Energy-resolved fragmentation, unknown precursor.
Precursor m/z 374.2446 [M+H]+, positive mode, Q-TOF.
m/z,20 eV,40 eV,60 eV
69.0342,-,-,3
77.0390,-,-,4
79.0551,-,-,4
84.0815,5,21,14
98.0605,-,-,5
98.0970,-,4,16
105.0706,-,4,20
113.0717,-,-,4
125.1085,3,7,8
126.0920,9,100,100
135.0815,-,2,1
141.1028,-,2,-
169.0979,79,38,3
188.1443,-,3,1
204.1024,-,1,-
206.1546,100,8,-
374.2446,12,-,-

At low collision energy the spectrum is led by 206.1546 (C13H20NO+); at high energy, 126.0920 (C7H12NO+) takes over.
For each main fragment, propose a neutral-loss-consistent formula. 206.1546 C13H20NO+, 169.0979 C8H13N2O2+, 126.0920 C7H12NO+, 105.0706 C8H9+, 98.0970 C6H12N+, 84.0815 C5H10N+. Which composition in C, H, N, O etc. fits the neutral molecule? C21H31N3O3. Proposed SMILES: Cc1cccc(C)c1OC1CCN(C(=O)NC(C)CN2CCCC2=O)CC1.
